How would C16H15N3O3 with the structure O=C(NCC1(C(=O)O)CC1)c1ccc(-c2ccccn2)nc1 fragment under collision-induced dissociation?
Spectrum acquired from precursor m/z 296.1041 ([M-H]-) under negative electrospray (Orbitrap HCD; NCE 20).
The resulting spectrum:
198.0675: 15% / 252.1143: 4% / 296.1041: 100%
